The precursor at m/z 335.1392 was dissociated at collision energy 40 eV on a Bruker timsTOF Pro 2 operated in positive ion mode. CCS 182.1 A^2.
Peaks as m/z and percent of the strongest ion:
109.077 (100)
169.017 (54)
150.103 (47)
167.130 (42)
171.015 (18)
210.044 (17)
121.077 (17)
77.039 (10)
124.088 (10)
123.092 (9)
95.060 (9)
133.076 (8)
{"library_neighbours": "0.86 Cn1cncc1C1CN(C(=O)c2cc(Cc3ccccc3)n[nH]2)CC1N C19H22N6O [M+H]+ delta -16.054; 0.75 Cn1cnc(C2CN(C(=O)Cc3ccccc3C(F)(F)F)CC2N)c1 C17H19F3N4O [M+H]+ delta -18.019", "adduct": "[M+H]+", "candidate_formulas": "C14H23ClF4O2 (-1.0 ppm), C18H20F2N2S (+1.2 ppm), C15H19ClN6O (+3.1 ppm), C11H25F2N2O3PS (+8.3 ppm), C17H22N2O3S (-9.5 ppm); 66 CHNOPSFCl formulas within 10 ppm", "formula": "C15H19ClN6O", "fragments": "169.017 C7H6ClN2O+, 150.103 C8H12N3+, 109.077 C6H9N2+", "smiles": "Cn1cncc1C1CN(C(=O)c2[nH]nc(C3CC3)c2Cl)CC1N"}
